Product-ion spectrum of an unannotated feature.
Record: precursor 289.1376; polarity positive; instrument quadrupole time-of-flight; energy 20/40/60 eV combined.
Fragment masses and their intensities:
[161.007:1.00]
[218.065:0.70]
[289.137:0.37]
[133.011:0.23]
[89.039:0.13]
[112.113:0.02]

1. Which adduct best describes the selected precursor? [M+H]+
2. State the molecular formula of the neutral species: C16H20N2OS
3. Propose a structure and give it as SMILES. CC(CNC(=O)c1cc2ccccc2s1)N1CCCC1
